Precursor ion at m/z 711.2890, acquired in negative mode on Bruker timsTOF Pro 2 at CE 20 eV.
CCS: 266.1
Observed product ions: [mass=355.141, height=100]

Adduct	[2M-H]-
Formula	C18H20N4O4
Fragments	355.141 C18H19N4O4-
